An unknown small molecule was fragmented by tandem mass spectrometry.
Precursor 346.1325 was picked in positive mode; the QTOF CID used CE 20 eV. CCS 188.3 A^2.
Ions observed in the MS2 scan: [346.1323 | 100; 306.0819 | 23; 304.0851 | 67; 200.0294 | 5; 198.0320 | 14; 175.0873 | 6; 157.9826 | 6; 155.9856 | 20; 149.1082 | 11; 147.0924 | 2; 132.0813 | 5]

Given [M+H]+, one obtains M = 346.1325 - 1.0073 = 345.1252 Da.
Mass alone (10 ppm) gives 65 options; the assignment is C18H20ClN3O2, error +2.4 ppm, RDBE 10.
The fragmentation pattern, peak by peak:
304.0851 C15H15ClN3O2+, loss of propene (C3H6)
198.0320 C9H9ClNO2+, loss of C9H12N2
175.0873 C10H11N2O+, loss of C8H10ClNO
155.9856 C6H3ClNO2+, loss of C12H18N2
149.1082 C9H13N2+, loss of C9H8ClNO2
132.0813 C9H10N+, loss of C9H11ClN2O2
Structural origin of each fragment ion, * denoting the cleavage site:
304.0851 *Oc1ncc(C(=O)N2CCCC2c2ccccn2)cc1Cl
198.0320 *C(=O)c1cnc(OC(C)C)c(Cl)c1
175.0873 *C(=O)N1CCCC1c1ccccn1
155.9856 *Oc1ncc(C(*)=O)cc1Cl
Best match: C1CCN(C(=O)c2cnc(OC(C)C)c(Cl)c2)C1c1ccccn1 [C18H20ClN3O2]
